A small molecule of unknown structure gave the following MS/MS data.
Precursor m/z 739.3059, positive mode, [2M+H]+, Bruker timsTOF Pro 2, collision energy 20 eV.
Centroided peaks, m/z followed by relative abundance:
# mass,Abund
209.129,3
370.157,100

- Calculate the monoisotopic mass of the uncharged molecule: 369.1489
- Molecular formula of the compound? C20H20FN3O3
- Rings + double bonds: 12
- SMILES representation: Cc1occc1C(=O)NC1CCN(C(=O)c2c[nH]c3cc(F)ccc23)CC1
